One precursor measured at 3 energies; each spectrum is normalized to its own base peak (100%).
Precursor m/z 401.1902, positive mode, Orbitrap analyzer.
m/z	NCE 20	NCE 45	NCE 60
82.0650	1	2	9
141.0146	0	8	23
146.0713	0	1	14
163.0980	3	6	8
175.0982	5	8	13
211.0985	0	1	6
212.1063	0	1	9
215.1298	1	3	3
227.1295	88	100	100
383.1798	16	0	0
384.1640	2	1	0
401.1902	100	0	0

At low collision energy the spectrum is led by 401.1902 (C20H23F2N6O+); at high energy, 227.1295 (C13H15N4+) takes over.
adduct	[M+H]+
fragments	383.1798 C20H21F2N6+, 227.1295 C13H15N4+, 175.0982 C9H11N4+, 146.0713 C8H8N3+, 141.0146 C7H3F2O+
formula	C20H22F2N6O
class	Benzenoids > Benzene and substituted derivatives > Benzoic acids and derivatives
smiles	CCc1c[nH]c2ncnc(N3CCC(N)(CNC(=O)c4ccc(F)cc4F)C3)c12
